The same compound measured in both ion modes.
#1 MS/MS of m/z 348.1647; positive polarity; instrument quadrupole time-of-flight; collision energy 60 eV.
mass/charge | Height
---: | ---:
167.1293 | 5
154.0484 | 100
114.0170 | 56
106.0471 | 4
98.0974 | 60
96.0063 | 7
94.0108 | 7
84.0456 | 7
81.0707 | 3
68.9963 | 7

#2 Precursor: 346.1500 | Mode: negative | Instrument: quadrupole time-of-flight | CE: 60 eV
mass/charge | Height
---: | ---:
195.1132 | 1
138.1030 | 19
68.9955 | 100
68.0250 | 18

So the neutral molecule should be 347.1574 from 348.1647 as [M+H]+; 347.1573 from 346.1500 as [M-H]-.
Anyone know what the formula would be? C14H20F3N5O2
Main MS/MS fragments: from the [M-H]- precursor, 138.1030 C7H12N3-, 68.9955 CF3-, 68.0250 C2H2N3-
Can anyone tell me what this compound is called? 2,2,2-trifluoro-N-(2-methyl-1-oxo-1-{3-[(1H-1,2,4-triazol-1-yl)methyl]piperidin-1-yl}propan-2-yl)acetamide
Which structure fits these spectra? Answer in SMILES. CC(C)(NC(=O)C(F)(F)F)C(=O)N1CCCC(Cn2cncn2)C1
